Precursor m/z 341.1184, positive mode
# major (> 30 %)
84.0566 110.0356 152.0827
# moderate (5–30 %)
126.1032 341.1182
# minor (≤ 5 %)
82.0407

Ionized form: [M+H]+. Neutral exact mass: 340.1102. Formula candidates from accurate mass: C12H19ClF2N4O3 (-0.7 ppm), C15H18ClFN4O2 (+2.6 ppm), C21H13FN4 (-3.8 ppm), C12H24N2O5S2 (-4.5 ppm), C11H20F4O7 (-10.0 ppm); 83 CHNOPSFCl formulas within 10 ppm. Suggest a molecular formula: C15H18ClFN4O2. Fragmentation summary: 126.1032 C6H12N3+, 84.0566 C3H6N3+. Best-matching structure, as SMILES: CCCn1nccc1NC(=O)NC(CO)c1ccc(Cl)c(F)c1. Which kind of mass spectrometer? Bruker timsTOF Pro 2. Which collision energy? stepped 20/40/60 eV. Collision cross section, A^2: 178.5.
